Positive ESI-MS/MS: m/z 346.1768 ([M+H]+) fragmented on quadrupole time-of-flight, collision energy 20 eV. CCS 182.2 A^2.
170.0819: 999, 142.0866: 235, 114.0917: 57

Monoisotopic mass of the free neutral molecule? 345.1689
Identify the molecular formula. C18H23N3O4
Which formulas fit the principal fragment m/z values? 170.0819 C8H12NO3+; 142.0866 C7H12NO2+; 114.0917 C6H12NO+
Which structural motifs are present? amide; lactam; alcohol; benzene ring
Proposed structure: O=C(CN1CCCCC(O)C1=O)NCCN1C(=O)Cc2ccccc21
